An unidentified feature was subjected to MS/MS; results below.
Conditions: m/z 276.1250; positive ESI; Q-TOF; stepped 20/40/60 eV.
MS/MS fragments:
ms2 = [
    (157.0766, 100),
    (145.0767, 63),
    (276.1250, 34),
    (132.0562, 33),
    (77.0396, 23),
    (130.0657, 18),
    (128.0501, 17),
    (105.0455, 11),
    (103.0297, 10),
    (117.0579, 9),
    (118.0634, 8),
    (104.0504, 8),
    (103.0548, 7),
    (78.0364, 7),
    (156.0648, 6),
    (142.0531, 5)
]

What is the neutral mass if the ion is [M+H]+? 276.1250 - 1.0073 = 275.1177 Da.
With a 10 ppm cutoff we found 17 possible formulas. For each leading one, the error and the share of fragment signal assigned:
C13H14FN5O -1.9 ppm, 84%
C16H13N5 +2.3 ppm, 84%
C15H18ClN3 -4.4 ppm, 84%
C13H17N5S -10.0 ppm, 84%
Candidate C16H13N5 preferred (+2.3 ppm, RDBE 13); candidates such as C15H18ClN3 achieve the same coverage only with more heteroatom kinds.
Can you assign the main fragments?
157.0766 C10H9N2+, loss of C6H5N3
145.0767 C9H9N2+, loss of C7H5N3
132.0562 C7H6N3+, loss of C9H8N2
128.0501 C9H6N+, loss of C7H8N4
105.0455 C6H5N2+, loss of C10H9N3
103.0297 C6H3N2+, loss of C10H11N3
77.0396 C6H5+, loss of C10H9N5; phenyl
Record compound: 2-{[(1-phenyl-1H-pyrazol-4-yl)methyl]amino}pyridine-3-carbonitrile [C16H13N5] N#Cc1cccnc1NCc1cnn(-c2ccccc2)c1
